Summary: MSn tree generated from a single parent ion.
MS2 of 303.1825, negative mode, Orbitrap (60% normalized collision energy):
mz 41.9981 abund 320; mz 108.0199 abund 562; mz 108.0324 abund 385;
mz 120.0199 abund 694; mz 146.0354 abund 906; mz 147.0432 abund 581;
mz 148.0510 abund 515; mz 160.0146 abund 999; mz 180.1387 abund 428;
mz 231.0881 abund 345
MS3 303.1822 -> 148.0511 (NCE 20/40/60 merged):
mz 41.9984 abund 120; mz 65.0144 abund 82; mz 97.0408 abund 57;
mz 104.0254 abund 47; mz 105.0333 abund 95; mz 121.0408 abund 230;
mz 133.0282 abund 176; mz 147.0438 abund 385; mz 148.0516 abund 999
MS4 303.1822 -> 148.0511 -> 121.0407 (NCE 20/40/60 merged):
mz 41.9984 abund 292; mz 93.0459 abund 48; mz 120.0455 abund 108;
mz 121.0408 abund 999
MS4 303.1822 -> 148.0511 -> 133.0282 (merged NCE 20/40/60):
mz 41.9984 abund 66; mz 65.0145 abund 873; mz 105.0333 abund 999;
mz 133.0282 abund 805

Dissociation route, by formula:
C16H23N4O2- -(C9H17NO)-> C7H6N3O- -(CHN)-> C6H5N2O-
C16H23N4O2- -(C9H17NO)-> C7H6N3O- -(CH3)-> C6H3N3O-
Question: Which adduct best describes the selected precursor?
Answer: [M-H]-
Question: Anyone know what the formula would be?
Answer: C16H24N4O2
Question: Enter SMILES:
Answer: Cc1nn2cc[nH]c(=O)c2c1C(=O)N(CC(C)C)CC(C)C
